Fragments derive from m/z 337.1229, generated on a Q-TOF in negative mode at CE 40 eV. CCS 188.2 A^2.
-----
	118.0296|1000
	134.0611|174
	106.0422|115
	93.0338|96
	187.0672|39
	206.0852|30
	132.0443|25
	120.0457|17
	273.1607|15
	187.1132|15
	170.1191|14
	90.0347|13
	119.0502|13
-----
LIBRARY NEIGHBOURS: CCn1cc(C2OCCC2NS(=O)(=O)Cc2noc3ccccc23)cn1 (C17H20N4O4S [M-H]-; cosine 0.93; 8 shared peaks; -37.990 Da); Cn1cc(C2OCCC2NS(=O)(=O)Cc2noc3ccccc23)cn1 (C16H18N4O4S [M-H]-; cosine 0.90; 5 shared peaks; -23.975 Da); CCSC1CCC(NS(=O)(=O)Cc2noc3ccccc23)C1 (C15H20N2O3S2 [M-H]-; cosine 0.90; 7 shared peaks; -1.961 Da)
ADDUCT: [M-H]-
CANDIDATE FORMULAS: C16H22N2O4S (+0.4 ppm), C8H22Cl2F2N8 (-3.2 ppm), C16H25ClF2OS (+5.6 ppm), C15H25F2O2PS (+6.2 ppm); 66 CHNOPSFCl formulas within 10 ppm
FORMULA: C16H22N2O4S
FRAGMENTS: 187.0672 C8H13NO2S-; 134.0611 C8H8NO-; 118.0296 C7H4NO-
NAME: 1-(1,2-benzoxazol-3-yl)-N-(2,2,5,5-tetramethyloxolan-3-yl)methanesulfonamide
SMILES: CC1(C)CC(NS(=O)(=O)Cc2noc3ccccc23)C(C)(C)O1
